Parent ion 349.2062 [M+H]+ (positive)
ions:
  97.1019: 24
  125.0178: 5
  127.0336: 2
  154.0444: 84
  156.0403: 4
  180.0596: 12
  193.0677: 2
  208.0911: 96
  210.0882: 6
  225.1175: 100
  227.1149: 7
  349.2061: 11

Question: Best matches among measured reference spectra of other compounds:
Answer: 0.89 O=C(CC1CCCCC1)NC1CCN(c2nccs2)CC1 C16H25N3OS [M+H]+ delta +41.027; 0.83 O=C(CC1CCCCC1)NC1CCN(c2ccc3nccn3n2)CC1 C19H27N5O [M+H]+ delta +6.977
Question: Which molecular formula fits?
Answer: C18H28N4OS
Question: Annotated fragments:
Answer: 225.1175 C10H17N4S+; 208.0911 C10H14N3S+; 154.0444 C6H8N3S+
Question: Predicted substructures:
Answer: amide, thioether, piperidine
Question: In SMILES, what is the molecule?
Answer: CSc1ccc(N2CCC(NC(=O)CC3CCCCC3)CC2)nn1
Question: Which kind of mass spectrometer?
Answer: Bruker timsTOF Pro 2
Question: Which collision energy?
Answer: 40 eV
Question: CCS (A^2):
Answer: 190.4
